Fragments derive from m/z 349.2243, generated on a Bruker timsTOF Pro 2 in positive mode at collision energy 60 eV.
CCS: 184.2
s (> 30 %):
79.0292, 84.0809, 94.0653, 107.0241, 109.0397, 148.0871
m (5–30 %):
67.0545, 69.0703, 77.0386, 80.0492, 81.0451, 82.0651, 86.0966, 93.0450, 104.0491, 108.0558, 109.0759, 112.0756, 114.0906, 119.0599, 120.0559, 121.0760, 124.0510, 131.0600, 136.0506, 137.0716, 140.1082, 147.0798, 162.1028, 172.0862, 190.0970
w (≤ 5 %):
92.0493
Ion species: [M+H]+
Formula: C18H28N4O3
Compound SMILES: CCOCC(NC(=O)C1CCN(c2oc(C)nc2C#N)CC1)C(C)C
Identified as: 1-(4-cyano-2-methyl-1,3-oxazol-5-yl)-N-(1-ethoxy-3-methylbutan-2-yl)piperidine-4-carboxamide
